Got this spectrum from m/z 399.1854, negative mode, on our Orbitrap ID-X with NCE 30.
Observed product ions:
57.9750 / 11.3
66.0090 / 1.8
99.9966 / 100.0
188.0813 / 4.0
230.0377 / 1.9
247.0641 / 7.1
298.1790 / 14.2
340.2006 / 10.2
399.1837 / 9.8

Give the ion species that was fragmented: [M-H]-. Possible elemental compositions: C19H30FN2O4P (-0.1 ppm), C21H28N4O2S (-1.6 ppm), C20H32O6S (+1.8 ppm), C14H25FN10OS (+2.3 ppm), C14H33N4O5PS (+4.4 ppm); 45 CHNOPSFCl formulas within 5 ppm. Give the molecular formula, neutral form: C21H28N4O2S. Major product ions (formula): 298.1790 C19H24NO2-; 99.9966 C2H2N3S-. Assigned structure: CC(C)C1CCC(C(=O)NC(Cc2ccccc2)C(=O)Nc2nncs2)CC1.
